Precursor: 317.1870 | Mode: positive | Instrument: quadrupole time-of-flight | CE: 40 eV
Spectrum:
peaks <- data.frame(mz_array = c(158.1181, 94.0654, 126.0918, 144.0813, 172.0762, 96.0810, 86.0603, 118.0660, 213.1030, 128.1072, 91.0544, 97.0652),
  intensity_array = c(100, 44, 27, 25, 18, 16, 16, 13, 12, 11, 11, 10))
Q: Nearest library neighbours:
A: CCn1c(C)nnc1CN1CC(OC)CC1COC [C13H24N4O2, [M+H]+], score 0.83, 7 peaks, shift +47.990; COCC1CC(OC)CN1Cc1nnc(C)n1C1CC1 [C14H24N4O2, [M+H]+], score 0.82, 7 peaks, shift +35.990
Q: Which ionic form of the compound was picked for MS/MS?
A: [M+H]+
Q: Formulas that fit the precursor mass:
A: C13H27F3N2OS (+0.3 ppm), C18H24N2O3 (+3.3 ppm), C13H22F2N6O (-8.2 ppm), C15H25F5O (-9.0 ppm), C23H24O (-9.5 ppm); 25 CHNOPSFCl formulas within 10 ppm
Q: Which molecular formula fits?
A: C18H24N2O3
Q: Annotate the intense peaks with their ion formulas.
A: 158.1181 C8H16NO2+, 126.0918 C7H12NO+, 94.0654 C6H8N+
Q: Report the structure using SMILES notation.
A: COCC1CC(OC)CN1Cc1cc(-c2ccc(C)cc2)no1
